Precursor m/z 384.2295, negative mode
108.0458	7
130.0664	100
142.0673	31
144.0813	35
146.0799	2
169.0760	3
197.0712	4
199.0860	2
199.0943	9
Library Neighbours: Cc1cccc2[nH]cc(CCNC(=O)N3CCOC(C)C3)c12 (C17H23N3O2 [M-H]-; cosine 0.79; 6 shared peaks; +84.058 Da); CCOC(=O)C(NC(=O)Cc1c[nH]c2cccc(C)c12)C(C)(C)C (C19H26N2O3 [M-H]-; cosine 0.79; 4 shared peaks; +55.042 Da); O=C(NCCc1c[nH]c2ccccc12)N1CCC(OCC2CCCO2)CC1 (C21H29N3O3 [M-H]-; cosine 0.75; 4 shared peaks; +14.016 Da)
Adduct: [M-H]-
Neutral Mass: 385.2365
Formula: C22H31N3O3
Groups: urea, benzene ring, indole, piperidine
Smiles: Cc1cccc2[nH]cc(CCNC(=O)N3CCC(OCC4CCCO4)CC3)c12
Name: N-[2-(4-methyl-1H-indol-3-yl)ethyl]-4-[(oxolan-2-yl)methoxy]piperidine-1-carboxamide
Instrument: Bruker timsTOF Pro 2
Collision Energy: 60 eV
Ccs: 192.9
